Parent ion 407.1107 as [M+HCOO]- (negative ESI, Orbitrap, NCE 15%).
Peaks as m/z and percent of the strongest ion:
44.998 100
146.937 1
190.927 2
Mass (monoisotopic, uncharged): 362.1125. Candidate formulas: C16H16F2N6S (-0.1 ppm), C15H26ClF3S2 (+2.3 ppm), C13H17F3N6OS (-3.2 ppm), C11H20F2N2O9 (-3.3 ppm), C14H23Cl2F3N2O (-4.0 ppm); 59 CHNOPSFCl formulas within 5 ppm. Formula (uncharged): C16H16F2N6S. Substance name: 5-{4-[6-(difluoromethyl)-2-(methylsulfanyl)pyrimidin-4-yl]piperazin-1-yl}pyridine-2-carbonitrile. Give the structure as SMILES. CSc1nc(C(F)F)cc(N2CCN(c3ccc(C#N)nc3)CC2)n1.
